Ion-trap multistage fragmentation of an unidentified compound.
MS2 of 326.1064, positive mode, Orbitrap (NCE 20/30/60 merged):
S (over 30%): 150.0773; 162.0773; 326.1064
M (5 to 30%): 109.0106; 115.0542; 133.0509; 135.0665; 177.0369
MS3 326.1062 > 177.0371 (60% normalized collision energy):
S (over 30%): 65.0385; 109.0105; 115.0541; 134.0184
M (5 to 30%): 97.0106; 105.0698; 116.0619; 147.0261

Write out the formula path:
C16H16N5OS+ -(C6H7N5)-> C10H9OS+
ADDUCT	[M+H]+
FORMULA	C16H15N5OS
SMILES	Cn1cnc2c(NCC(c3ccsc3)c3ccco3)ncnc21
